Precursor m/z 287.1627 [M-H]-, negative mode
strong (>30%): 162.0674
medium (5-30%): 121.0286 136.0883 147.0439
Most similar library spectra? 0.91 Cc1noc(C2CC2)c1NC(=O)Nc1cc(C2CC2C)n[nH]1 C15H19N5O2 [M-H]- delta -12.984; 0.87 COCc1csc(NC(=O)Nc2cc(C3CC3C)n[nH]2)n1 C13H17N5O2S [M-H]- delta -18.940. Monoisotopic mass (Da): 288.1699. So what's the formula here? C14H20N6O. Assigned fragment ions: 162.0674 C8H8N3O-, 136.0883 C7H10N3-. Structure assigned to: 1-[3-(2-methylcyclopropyl)-1H-pyrazol-5-yl]-3-[1-(propan-2-yl)-1H-pyrazol-3-yl]urea. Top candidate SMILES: C1(c2cc(NC(=O)Nc3ccn(C(C)C)n3)[nH]n2)CC1C. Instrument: Bruker timsTOF Pro 2. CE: 20/40/60 eV combined. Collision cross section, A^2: 182.5.
